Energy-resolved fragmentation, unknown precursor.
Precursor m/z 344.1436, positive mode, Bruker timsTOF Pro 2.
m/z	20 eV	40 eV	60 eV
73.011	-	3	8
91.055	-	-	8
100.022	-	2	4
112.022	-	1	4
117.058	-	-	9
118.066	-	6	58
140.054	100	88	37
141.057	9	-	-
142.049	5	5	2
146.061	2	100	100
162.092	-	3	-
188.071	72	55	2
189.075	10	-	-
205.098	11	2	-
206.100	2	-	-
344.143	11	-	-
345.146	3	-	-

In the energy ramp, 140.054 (C7H10NS+) starts as the base peak and 146.061 (C9H8NO+) ends as it.
Which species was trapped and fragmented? [M+H]+. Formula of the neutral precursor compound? C18H21N3O2S. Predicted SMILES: C1Cc2cc(C(=O)NC(C)(C)c3nc(C)cs3)ccc2N1C(C)=O.
